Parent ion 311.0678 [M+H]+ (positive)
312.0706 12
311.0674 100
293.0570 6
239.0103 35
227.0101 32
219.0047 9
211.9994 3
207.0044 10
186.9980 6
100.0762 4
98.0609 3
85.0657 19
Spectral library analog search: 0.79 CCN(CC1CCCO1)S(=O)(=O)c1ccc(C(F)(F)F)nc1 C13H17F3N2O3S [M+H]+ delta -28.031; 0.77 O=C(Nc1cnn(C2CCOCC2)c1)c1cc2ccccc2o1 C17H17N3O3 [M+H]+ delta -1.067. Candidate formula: C11H13F3N2O3S. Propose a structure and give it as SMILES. O=S(=O)(NCC1CCCO1)c1cccnc1C(F)(F)F. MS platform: Bruker timsTOF Pro 2. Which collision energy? 20 eV. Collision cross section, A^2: 157.1.
